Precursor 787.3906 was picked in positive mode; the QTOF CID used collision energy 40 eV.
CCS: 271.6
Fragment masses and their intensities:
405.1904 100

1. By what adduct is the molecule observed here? [2M+Na]+
2. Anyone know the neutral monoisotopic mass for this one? 382.2005
3. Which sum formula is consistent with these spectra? C21H26N4O3
4. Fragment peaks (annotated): 405.1904 C21H26N4NaO3+
5. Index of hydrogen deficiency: 11
